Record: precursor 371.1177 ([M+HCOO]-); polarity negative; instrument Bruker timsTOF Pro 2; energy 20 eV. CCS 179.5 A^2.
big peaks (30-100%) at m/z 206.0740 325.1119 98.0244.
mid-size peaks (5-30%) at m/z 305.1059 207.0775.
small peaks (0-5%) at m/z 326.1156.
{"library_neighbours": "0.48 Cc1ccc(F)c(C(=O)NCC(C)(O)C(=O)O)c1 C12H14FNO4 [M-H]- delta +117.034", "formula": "C16H20ClFN2O2", "smiles": "CC(=O)NCC(=O)NCC1(c2cccc(Cl)c2F)CCCC1", "name": "N-{[1-(3-chloro-2-fluorophenyl)cyclopentyl]methyl}-2-acetamidoacetamide"}
